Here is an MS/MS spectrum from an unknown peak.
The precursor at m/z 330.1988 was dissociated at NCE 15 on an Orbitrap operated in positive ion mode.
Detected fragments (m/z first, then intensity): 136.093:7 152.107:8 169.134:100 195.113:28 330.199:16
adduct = [M+H]+
precursor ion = C16H26F2N3O2+
formula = C16H25F2N3O2
rdbe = 5
smiles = O=C(NC1CCN(C(=O)C2CC2)CC1)NC1CCC(F)(F)CC1
